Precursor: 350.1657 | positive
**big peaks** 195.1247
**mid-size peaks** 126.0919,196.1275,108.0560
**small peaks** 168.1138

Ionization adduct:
[M+H]+
Formula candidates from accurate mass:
C10H25F2N5O4S (-3.2 ppm), C16H23N5O2S (+3.4 ppm), C13H27ClF3N3S (+5.1 ppm), C10H23ClF3N7O (-5.9 ppm), C9H26ClFN7O2P (+7.5 ppm); 50 CHNOPSFCl formulas within 10 ppm
Elemental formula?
C16H23N5O2S
What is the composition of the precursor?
C16H24N5O2S+
Which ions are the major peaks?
195.1247 C9H15N4O+, 126.0919 C7H12NO+, 108.0560 C5H6N3+
Which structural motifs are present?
amide, tertiary amine, morpholine, thiophene
Structure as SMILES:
O=C(NCCc1cccs1)C(C)N1CCOC(Cn2cncn2)C1
State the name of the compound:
N-[2-(thiophen-2-yl)ethyl]-2-{2-[(1H-1,2,4-triazol-1-yl)methyl]morpholin-4-yl}propanamide
Instrument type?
Bruker timsTOF Pro 2
CE:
40 eV
CCS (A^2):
179.3
